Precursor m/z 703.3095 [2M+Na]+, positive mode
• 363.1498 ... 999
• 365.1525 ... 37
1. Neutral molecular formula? C17H22F2N2O3
2. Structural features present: amide; benzene ring; piperidine; aryl fluoride
3. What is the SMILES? CN(C)C(=O)CC1CCN(C(=O)COc2ccc(F)cc2F)CC1
4. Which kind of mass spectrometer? Bruker timsTOF Pro 2
5. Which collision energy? 20/40/60 eV combined
6. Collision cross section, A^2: 249.1
